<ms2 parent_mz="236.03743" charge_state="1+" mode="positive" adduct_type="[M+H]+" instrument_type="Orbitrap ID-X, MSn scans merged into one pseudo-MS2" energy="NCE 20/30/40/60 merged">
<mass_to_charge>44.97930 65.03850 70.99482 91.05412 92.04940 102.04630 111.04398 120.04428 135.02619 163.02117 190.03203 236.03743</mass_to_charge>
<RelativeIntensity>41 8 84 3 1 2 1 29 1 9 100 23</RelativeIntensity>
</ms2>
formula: C11H9NO3S
precursor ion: C11H10NO3S+
smiles: O=C(O)Cc1csc(-c2ccc(O)cc2)n1
